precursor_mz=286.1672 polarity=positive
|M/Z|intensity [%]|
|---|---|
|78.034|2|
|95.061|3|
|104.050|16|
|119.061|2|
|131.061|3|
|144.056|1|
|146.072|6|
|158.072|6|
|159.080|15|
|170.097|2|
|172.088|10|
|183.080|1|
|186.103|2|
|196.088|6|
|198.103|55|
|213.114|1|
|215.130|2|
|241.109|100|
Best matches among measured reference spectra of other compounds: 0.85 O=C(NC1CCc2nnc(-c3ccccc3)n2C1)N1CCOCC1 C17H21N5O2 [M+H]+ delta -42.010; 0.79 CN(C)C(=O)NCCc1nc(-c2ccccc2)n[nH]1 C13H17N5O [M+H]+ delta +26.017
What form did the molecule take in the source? [M+H]+
Which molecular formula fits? C15H19N5O
Suggested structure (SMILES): CCNC(=O)NC1CCc2nnc(-c3ccccc3)n2C1
Instrument: Bruker timsTOF Pro 2
Energy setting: 40 eV
